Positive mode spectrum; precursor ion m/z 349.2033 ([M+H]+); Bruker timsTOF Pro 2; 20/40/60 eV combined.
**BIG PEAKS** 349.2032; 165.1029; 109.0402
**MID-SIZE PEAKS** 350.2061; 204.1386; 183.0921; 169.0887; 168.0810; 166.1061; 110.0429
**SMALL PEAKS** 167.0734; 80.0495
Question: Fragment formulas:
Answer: 183.0921 C12H11N2+; 169.0887 C12H11N+; 168.0810 C12H10N+; 165.1029 C9H13N2O+; 109.0402 C5H5N2O+
Question: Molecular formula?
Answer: C21H24N4O
Question: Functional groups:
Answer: amide; benzene ring; pyridine; pyrazole
Question: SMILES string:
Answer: Cc1c(C(=O)NC(c2ccccc2)c2ccncc2)cnn1CC(C)C
